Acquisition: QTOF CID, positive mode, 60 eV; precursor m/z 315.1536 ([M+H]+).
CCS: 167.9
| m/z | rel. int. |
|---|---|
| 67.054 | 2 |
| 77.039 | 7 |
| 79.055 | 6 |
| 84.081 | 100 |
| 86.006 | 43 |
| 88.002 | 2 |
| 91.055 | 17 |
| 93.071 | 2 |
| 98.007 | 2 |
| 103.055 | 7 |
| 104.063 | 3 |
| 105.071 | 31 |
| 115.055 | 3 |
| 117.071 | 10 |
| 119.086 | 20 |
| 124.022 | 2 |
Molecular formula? C18H22N2OS. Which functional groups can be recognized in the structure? amide, benzene ring, piperidine, thiazole. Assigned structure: Cc1cccc(CCC(=O)N2CCCCC2c2nccs2)c1.
